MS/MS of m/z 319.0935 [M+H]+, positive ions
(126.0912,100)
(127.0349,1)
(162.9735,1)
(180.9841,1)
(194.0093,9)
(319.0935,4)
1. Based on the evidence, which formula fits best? C16H18N2OS2
2. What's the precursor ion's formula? C16H19N2OS2+
3. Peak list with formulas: 194.0093 C9H8NS2+; 126.0912 C7H12NO+
4. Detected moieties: amide, thioether, benzene ring, pyrrolidine, thiazole
5. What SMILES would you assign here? O=C(CCSc1nc(-c2ccccc2)cs1)N1CCCC1
6. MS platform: Orbitrap ID-X
7. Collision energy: 20% (normalized)
